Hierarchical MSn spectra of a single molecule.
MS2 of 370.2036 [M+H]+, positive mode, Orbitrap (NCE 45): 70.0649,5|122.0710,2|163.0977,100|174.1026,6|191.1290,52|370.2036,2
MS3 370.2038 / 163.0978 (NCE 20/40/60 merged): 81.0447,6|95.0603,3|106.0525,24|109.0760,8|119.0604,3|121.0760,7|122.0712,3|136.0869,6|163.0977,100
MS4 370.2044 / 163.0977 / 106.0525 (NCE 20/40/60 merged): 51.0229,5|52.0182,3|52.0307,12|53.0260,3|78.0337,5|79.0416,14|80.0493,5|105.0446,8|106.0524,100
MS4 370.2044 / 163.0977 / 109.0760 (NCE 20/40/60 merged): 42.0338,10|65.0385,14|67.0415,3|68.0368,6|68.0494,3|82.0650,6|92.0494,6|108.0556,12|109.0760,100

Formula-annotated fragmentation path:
C20H25FN5O+, minus C12H14FNO gives C8H11N4+, minus C2H5N2 gives C6H6N2+
C20H25FN5O+, minus C12H14FNO gives C8H11N4+, minus C2H2N2 gives C6H9N2+
Q: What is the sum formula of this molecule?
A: C20H24FN5O
Q: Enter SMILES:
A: Cc1nc(C(=O)N2CCCc3cc(F)ccc32)nc(N2CCC(N)C2)c1C
Q: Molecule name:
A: (3R)-1-[2-(6-fluoro-1,2,3,4-tetrahydroquinoline-1-carbonyl)-5,6-dimethylpyrimidin-4-yl]pyrrolidin-3-amine
